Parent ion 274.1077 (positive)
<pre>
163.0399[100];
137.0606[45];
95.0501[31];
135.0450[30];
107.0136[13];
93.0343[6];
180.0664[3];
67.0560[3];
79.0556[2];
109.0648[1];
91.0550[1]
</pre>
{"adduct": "[M+H]+", "neutral_mass": "273.1001", "candidate_formulas": "C15H15NO4 (+1.2 ppm), C16H16FNS (+6.1 ppm), C8H12FN7O3 (+6.8 ppm); 24 CHNOPSFCl formulas within 10 ppm", "formula": "C15H15NO4", "precursor_ion": "C15H16NO4+", "fragments": "163.0399 C9H7O3+, 137.0606 C8H9O2+, 135.0450 C8H7O2+, 107.0136 C6H3O2+, 95.0501 C6H7O+", "rdbe": "9", "smiles": "O=C(NCCc1ccco1)c1ccc2c(c1)OCCO2", "instrument": "Bruker timsTOF Pro 2", "collision_energy": "40 eV", "ccs": "161.8"}
